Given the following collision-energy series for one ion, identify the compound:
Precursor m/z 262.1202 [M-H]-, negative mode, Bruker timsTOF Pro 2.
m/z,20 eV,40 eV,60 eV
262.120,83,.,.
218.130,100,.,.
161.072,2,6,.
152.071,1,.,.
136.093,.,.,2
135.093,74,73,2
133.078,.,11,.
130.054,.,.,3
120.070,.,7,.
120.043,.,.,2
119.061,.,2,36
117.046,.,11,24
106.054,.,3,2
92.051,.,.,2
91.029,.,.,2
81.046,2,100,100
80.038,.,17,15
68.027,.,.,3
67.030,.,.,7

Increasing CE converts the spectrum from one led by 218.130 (C12H16N3O-) to one led by 81.046 (C4H5N2-).
1. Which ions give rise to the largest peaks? 218.130 C12H16N3O-; 135.093 C8H11N2-; 133.078 C8H9N2-; 119.061 C7H7N2-; 117.046 C7H5N2-; 81.046 C4H5N2-; 80.038 C4H4N2-
2. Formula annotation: C13H17N3O3
3. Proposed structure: Cn1cncc1C1C(C(=O)O)CCC(=O)N1C1CC1
